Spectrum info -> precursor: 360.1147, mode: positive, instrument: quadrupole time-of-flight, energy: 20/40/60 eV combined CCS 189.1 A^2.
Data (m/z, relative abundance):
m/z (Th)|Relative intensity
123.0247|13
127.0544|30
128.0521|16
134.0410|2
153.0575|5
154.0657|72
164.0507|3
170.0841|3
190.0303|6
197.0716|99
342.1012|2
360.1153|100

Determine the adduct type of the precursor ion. [M+H]+. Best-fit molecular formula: C21H14FN3O2. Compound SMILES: O=C(Nc1ccc(-c2ccccc2)cn1)c1cc(-c2ccccc2F)on1.
